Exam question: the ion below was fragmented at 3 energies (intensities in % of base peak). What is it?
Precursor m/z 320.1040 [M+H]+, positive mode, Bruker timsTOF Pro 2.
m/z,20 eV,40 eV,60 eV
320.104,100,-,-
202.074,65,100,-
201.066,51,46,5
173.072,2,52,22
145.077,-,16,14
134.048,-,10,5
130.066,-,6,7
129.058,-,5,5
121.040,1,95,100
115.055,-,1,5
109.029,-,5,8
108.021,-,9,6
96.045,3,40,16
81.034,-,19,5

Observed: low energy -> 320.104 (C18H14N3O3+) base peak; high energy -> 121.040 (C6H5N2O+) base peak.
FRAGMENTS	202.074 C11H10N2O2+, 201.066 C11H9N2O2+, 173.072 C10H9N2O+, 145.077 C9H9N2+, 121.040 C6H5N2O+, 96.045 C5H6NO+, 81.034 C5H5O+
FORMULA	C18H13N3O3
SMILES	N#Cc1cccc(OCc2ccoc2C(=O)Nc2ccncc2)c1
